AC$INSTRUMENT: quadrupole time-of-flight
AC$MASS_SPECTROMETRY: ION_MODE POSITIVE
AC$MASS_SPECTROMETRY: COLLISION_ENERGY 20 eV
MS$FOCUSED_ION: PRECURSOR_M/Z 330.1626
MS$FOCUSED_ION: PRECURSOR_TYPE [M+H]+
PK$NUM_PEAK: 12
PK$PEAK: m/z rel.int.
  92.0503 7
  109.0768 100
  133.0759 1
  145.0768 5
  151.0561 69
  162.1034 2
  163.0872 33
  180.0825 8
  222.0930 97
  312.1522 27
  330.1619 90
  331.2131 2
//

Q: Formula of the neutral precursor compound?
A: C18H20FN3O2
Q: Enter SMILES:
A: Cc1cc(C(=O)NCCC(=O)NCc2ccccn2)cc(C)c1F
Q: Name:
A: 3-[(4-fluoro-3,5-dimethylphenyl)formamido]-N-[(pyridin-2-yl)methyl]propanamide
